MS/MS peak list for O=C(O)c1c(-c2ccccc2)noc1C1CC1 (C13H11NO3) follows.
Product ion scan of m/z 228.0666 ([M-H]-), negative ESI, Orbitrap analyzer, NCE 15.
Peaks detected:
abundant (30-100%) | 184.0759 [C12H10NO-]
less abundant (5-30%) | 108.0450 [C6H6NO-], 156.0811 [C11H10N-], 183.0682 [C12H9NO-], 228.0658 [C13H10NO3-]
low abundance (0-5%) | 41.9981, 81.0341, 116.0501 [C8H6N-]
